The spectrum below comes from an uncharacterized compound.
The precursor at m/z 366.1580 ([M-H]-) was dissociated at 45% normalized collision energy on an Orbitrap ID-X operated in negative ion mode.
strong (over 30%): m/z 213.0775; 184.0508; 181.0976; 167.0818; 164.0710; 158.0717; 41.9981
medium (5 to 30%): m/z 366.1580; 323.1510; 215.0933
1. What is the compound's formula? C19H21N5O3
2. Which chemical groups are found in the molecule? amide; imide; urea; benzene ring; pyrazole
3. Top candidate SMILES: O=C(CN1C(=O)NC2(CCCCC2)C1=O)Nc1cccc(-c2cn[nH]c2)c1
